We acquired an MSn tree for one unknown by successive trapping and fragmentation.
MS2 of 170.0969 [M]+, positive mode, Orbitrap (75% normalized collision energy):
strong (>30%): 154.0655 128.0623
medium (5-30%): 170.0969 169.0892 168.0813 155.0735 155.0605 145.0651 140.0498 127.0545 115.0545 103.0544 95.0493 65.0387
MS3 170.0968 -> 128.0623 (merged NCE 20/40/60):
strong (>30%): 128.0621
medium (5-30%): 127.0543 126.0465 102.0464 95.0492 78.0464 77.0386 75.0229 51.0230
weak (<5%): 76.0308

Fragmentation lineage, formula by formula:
C12H12N+ -(C2H4N)-> C10H8+
Anyone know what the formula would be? C12H12N+. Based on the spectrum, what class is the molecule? Organoheterocyclic compounds > Pyridines and derivatives > Phenylpyridines. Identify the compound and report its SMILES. c1cc(-c2ccccc2)cc[n+]1C. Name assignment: Cyperquat.
